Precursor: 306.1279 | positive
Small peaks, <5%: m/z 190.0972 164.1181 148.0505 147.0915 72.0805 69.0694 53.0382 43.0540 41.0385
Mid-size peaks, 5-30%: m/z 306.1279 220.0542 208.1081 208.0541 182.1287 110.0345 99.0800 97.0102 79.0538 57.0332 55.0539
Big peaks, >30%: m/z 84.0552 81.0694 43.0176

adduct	[M+H]+
formula	C15H19N3O2S
smiles	O1CCCCC1Cn1cc(NC(=O)Cc2ccsc2)cn1
instrument	Orbitrap ID-X
collision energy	NCE 45
